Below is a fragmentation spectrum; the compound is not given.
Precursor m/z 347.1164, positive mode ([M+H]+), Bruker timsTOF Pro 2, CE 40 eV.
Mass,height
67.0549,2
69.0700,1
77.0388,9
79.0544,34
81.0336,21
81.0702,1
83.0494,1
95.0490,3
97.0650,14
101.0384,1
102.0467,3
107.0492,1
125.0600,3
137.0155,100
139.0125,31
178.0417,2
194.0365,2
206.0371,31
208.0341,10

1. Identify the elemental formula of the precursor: C18H20ClN2O3+
2. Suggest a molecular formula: C18H19ClN2O3
3. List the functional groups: amide; benzene ring; aryl chloride
4. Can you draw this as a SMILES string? Cc1nc(CNC(=O)C2CC3CCC2O3)oc1-c1ccc(Cl)cc1
5. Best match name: N-{[5-(4-chlorophenyl)-4-methyl-1,3-oxazol-2-yl]methyl}-7-oxabicyclo[2.2.1]heptane-2-carboxamide
